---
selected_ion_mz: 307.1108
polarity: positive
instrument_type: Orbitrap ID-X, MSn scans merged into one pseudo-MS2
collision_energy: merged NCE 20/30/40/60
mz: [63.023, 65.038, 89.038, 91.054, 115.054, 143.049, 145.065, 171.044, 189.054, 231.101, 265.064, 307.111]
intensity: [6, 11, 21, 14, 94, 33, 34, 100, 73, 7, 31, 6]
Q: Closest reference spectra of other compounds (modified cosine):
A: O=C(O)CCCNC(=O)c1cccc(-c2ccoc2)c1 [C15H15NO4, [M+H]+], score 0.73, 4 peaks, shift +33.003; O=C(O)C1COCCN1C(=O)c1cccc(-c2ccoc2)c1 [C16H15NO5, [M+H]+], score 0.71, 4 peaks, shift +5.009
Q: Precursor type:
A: [M+H]+
Q: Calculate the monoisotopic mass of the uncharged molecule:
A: 306.1038
Q: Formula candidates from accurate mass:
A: C15H18N2O3S (-0.9 ppm), C11H21ClF2O5 (-3.4 ppm), C16H19O4P (+4.7 ppm); 29 CHNOPSFCl formulas within 5 ppm
Q: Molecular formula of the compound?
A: C15H18N2O3S
Q: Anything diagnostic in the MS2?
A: 91.054 = benzyl/tropylium
Q: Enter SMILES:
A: CC(C)OC(=O)C1C2NC(=S)NC1(C)Oc1ccccc12
